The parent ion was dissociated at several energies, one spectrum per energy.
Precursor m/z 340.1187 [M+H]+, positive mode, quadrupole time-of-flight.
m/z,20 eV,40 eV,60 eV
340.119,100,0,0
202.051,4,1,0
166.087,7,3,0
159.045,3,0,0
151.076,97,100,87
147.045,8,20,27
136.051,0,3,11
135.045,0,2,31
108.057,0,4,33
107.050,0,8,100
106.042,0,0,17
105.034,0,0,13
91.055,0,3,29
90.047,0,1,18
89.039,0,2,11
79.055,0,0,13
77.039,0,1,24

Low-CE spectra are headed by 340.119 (C19H18NO5+); high-CE spectra are headed by 107.050 (C7H7O+).
Question: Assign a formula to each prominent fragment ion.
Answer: 151.076 C9H11O2+; 147.045 C9H7O2+; 135.045 C8H7O2+; 107.050 C7H7O+; 106.042 C7H6O+; 105.034 C7H5O+; 91.055 C7H7+; 90.047 C7H6+
Question: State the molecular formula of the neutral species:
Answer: C19H17NO5
Question: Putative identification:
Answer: N-[(3,4-dimethoxyphenyl)methyl]-4-oxo-4H-chromene-2-carboxamide
Question: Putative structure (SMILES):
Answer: COc1ccc(CNC(=O)c2cc(=O)c3ccccc3o2)cc1OC
